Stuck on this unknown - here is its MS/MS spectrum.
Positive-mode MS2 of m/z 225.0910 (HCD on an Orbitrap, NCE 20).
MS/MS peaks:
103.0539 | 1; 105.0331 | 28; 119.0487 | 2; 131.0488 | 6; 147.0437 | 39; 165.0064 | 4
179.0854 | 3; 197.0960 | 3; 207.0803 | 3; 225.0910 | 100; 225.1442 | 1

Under [M+H]+, neutral M equals 225.0910 - 1.0073 = 224.0837 Da.
5 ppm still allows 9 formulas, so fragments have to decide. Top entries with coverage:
C15H12O2 0.0 ppm, 96%
C6H14FN4O2P -0.5 ppm, 96%
C7H14ClFN4O -1.3 ppm, 17%
C5H10F2N6O2 +1.8 ppm, 96%
Tied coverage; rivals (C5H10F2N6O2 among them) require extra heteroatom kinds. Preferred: C15H12O2, 0.0 ppm, RDBE 10.
Explained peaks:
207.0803 C15H11O+, loss of water (H2O)
197.0960 C14H13O+, loss of carbon monoxide (CO)
147.0437 C9H7O2+, loss of benzene (C6H6); coumaroyl acylium
131.0488 C9H7O+, loss of C6H6O
105.0331 C7H5O+, loss of C8H8O; benzoyl
Compound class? Chalcones and dihydrochalcones
Thus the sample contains 4-Hydroxychalcone (C15H12O2), drawn as O=C(C=Cc1ccc(O)cc1)c1ccccc1.
